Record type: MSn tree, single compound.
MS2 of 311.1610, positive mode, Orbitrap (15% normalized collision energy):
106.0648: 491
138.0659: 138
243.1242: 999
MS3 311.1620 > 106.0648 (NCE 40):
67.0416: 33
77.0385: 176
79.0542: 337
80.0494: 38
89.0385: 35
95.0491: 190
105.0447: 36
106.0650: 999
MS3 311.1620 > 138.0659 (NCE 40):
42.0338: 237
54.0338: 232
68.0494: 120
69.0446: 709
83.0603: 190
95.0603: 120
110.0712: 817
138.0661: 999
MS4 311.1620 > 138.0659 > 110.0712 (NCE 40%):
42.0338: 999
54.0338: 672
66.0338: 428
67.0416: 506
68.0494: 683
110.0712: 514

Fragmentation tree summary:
C16H19N6O+ -(C9H11N5O)-> C7H8N+
C16H19N6O+ -(C10H11N3)-> C6H8N3O+ -(CO)-> C5H8N3+
Adduct: [M+H]+
Formula: C16H18N6O
Smiles: Cc1cc(NC(=O)Nc2ccc(Cn3ccnc3)cc2)nn1C
